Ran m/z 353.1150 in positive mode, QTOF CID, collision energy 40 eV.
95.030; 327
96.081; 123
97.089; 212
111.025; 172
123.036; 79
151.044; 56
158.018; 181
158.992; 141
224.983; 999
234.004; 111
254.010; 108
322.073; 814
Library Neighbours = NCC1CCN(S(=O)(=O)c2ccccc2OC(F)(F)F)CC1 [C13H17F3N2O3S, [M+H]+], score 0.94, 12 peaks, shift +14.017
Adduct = [M+H]+
Candidate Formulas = C14H19F3N2O3S (+2.5 ppm), C15H18FN4O3P (-6.6 ppm), C15H25ClO5S (-9.7 ppm); 106 CHNOPSFCl formulas within 10 ppm
Formula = C14H19F3N2O3S
Fragments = 322.073 C13H15F3NO3S+; 234.004 C8H6F2NO3S+; 224.983 C7H4F3O3S+; 97.089 C6H11N+; 96.081 C6H10N+
Smiles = C1(CNC)CCN(S(=O)(=O)c2ccccc2OC(F)(F)F)CC1
